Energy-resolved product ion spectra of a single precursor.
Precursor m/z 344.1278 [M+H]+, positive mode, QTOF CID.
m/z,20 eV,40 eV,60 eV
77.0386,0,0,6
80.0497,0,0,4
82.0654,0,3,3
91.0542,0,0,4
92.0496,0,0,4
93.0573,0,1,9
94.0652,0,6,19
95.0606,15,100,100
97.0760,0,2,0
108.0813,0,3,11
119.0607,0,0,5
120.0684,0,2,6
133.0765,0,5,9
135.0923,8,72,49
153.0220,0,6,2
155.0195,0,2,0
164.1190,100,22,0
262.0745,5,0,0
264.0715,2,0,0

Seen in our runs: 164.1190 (C9H14N3+) tops the low-energy scan, 95.0606 (C5H7N2+) tops the high-energy scan.
{"fragments": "164.1190 C9H14N3+; 135.0923 C8H11N2+; 108.0813 C7H10N+; 95.0606 C5H7N2+; 94.0652 C6H8N+", "formula": "C17H18ClN5O", "smiles": "Cn1cc(C2CCCN2Cc2nc(-c3ccccc3Cl)no2)cn1"}
